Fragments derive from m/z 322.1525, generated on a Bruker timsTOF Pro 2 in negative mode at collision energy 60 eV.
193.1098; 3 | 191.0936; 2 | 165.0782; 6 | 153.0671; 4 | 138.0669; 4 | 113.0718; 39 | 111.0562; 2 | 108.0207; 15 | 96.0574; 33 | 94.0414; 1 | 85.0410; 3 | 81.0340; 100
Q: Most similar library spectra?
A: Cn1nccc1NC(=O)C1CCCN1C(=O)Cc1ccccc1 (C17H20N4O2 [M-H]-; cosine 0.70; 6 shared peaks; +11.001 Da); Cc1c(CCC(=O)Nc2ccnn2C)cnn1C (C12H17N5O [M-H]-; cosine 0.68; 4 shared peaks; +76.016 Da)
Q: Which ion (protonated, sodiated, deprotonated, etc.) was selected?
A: [M-H]-
Q: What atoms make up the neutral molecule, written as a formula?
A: C14H21N5O4
Q: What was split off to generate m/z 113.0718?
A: C9H11N3O3
Q: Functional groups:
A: carboxylic acid, amide, urea, pyrrolidine, pyrazole
Q: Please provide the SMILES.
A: CC(C)NC(=O)N1CCCC1C(=O)Nc1ccn(CC(=O)O)n1
Q: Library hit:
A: 2-{3-[(2S)-1-[(propan-2-yl)carbamoyl]pyrrolidine-2-amido]-1H-pyrazol-1-yl}acetic acid
